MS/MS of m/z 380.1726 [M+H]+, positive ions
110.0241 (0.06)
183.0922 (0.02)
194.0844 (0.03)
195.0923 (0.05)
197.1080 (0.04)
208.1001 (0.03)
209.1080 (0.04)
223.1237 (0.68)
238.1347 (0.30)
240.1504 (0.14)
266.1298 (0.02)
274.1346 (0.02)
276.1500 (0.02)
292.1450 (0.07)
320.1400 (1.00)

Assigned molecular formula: C20H21N5O3. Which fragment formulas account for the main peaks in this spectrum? 320.1400 C19H18N3O2+, 292.1450 C18H18N3O+, 240.1504 C15H18N3+, 238.1347 C15H16N3+, 223.1237 C15H15N2+. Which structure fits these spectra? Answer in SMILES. c1(-c2ccccc2)ccnc(C2CCN(C(=O)C3CC(=O)NC(=O)N3)CC2)n1. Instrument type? Bruker timsTOF Pro 2. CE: 40 eV. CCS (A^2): 189.4.
